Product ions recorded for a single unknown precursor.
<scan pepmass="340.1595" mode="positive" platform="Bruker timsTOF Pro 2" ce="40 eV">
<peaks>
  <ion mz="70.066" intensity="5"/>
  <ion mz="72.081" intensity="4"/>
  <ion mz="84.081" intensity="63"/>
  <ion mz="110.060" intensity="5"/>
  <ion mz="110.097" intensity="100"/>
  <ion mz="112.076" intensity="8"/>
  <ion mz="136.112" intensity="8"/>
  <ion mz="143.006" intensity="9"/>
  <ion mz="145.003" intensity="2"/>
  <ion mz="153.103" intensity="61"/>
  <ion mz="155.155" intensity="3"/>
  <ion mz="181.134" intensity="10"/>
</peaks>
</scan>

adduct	[M+H]+
neutral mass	339.1514
precursor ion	C17H24ClFN3O+
fragments	153.103 C8H13N2O+, 110.097 C7H12N+, 84.081 C5H10N+
formula	C17H23ClFN3O
rdbe	7
groups	tertiary amine, urea, benzene ring, piperidine, pyrrolidine, aryl fluoride, aryl chloride
smiles	O=C(NCc1ccc(Cl)cc1F)N1CCC(N2CCCC2)CC1
name	N-[(4-chloro-2-fluorophenyl)methyl]-4-(pyrrolidin-1-yl)piperidine-1-carboxamide
